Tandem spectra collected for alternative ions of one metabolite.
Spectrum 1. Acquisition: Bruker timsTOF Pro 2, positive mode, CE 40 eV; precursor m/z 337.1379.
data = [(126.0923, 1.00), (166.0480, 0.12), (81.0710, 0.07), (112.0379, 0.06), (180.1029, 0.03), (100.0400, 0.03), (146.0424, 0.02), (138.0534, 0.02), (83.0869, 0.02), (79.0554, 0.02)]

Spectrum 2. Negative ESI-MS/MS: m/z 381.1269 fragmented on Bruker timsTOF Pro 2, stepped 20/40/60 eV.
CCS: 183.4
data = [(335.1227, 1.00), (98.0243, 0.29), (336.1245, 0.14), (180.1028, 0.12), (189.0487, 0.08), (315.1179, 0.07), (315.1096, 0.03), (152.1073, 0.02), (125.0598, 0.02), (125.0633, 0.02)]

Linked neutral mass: 336.1306 from 337.1379 as [M+H]+; 336.1287 from 381.1269 as [M+HCOO]-
formula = C14H19F3N2O4
fragments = from the [M+H]+ precursor, 166.0480 C6H7F3NO+, 126.0923 C7H12NO+, 112.0379 C3H5F3N+, 81.0710 C6H9+
smiles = O=C(O)C1CCC(NC(=O)C2CC(=O)N(CC(F)(F)F)C2)CC1
